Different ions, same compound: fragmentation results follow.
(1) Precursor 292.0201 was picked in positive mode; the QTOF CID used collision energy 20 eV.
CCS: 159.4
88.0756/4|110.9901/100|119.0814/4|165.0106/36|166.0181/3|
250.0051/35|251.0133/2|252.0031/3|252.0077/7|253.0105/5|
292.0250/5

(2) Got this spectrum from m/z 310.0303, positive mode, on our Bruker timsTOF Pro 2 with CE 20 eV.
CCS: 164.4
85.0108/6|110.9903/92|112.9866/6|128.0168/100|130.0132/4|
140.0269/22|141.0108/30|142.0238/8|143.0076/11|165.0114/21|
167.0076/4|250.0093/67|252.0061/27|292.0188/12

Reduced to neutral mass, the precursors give 309.0234 from 292.0201 as [M+H-H2O]+; 309.0230 from 310.0303 as [M+H]+.
Which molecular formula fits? C14H12ClNO3S. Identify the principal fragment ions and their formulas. from the [M+H]+ precursor, 250.0093 C12H9ClNOS+, 165.0114 C9H6ClO+, 140.0269 C7H7ClN+, 128.0168 C5H6NOS+, 110.9903 C5H3OS+. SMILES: O=C(O)CC(NC(=O)c1ccsc1)c1ccccc1Cl.
